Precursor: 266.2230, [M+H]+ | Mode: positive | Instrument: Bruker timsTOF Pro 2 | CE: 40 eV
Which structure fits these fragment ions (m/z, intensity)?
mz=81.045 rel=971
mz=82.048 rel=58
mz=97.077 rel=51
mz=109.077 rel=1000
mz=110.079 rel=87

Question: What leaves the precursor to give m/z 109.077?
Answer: C9H19NO
Question: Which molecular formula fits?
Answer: C15H27N3O
Question: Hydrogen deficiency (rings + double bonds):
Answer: 4
Question: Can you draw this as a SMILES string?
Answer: CC(C)(C)C1OCCC1CNCc1ccnn1CC
